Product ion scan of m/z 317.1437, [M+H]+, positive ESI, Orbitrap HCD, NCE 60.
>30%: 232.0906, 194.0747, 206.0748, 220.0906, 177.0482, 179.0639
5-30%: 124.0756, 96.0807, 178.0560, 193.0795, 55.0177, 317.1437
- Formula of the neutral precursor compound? C16H20N4OS
- Annotation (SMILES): CCc1nc(N2CCN3C(=O)CCC3C2)c2scc(C)c2n1
